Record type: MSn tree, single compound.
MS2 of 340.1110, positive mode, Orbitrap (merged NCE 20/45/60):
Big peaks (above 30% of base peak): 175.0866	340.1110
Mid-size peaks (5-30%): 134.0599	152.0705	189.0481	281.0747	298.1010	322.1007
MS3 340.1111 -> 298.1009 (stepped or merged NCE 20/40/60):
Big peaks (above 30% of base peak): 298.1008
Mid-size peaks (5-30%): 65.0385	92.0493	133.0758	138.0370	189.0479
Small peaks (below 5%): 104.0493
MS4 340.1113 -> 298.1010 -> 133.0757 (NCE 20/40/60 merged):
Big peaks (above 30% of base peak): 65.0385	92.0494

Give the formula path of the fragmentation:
C18H18N3O2S+ -(C2H2O)-> C16H16N3OS+
Ion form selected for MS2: [M+H]+. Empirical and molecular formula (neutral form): C18H17N3O2S. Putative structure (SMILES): c1(Oc2nc(C)nc3sc4c(c23)CCC4)cccc(NC(C)=O)c1. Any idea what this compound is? N-{3-[(2-methyl-6,7-dihydro-5H-cyclopenta[4,5]thieno[2,3-d]pyrimidin-4-yl)oxy]phenyl}acetamide.
